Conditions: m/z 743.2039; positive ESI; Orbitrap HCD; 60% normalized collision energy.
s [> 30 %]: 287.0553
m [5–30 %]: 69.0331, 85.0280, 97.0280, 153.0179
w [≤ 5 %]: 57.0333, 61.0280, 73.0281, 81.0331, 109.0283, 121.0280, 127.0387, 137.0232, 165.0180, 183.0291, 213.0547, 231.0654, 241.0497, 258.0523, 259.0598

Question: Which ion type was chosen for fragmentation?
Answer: [M+H]+
Question: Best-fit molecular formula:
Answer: C32H38O20
Question: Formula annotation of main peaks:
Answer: 287.0553 C15H11O6+, 165.0180 C8H5O4+, 153.0179 C7H5O4+, 97.0280 C5H5O2+, 85.0280 C4H5O2+, 73.0281 C3H5O2+, 69.0331 C4H5O+, 57.0333 C3H5O+
Question: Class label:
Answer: Flavonoid glycosides
Question: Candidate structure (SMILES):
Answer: O=c1c(OC2OC(CO)C(O)C(OC3OC(CO)C(O)C(O)C3OC3OCC(O)C(O)C3O)C2O)c(-c2ccc(O)cc2)oc2cc(O)cc(O)c12
